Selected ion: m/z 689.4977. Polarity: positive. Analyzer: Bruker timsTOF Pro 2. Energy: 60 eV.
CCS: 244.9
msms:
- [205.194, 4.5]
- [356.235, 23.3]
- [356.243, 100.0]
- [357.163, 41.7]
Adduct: [2M+Na]+
Neutral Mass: 333.2529
Formula: C18H31N5O
Smiles: CN(CC1CCCCC1)C(=O)CN1CCCC(n2ccnn2)CC1
